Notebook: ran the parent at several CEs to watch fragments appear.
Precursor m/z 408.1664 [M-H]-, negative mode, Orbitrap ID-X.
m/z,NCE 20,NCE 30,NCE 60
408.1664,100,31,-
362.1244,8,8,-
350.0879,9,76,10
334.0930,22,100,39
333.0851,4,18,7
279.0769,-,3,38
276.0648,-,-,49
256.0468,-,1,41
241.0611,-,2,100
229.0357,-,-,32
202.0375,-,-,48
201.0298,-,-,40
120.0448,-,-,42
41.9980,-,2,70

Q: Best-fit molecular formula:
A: C21H23N5O4
Q: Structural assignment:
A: CCOc1cc(Nc2nc(=O)[nH]nc2C)c(OCC)cc1NC(=O)c1ccccc1
